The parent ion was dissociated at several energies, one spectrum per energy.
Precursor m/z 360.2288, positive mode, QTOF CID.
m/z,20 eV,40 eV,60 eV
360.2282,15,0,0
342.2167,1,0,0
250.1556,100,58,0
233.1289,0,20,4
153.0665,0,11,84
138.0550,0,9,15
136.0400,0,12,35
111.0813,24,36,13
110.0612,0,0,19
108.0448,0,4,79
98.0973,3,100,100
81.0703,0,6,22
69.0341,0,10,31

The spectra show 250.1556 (C13H20N3O2+) as the strongest signal at low energy, with 98.0973 (C6H12N+) taking its place at high energy.
Ion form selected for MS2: [M+H]+
Fragment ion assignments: 250.1556 C13H20N3O2+, 233.1289 C13H17N2O2+, 153.0665 C7H9N2O2+, 138.0550 C7H8NO2+, 136.0400 C7H6NO2+, 111.0813 C7H11O+, 110.0612 C6H8NO+, 108.0448 C6H6NO+
Which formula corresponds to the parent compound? C20H29N3O3
SMILES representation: N(C(=O)c1cncc(OC)c1)C1CCC(C)N(C(=O)C2CC2(C)CC)C1
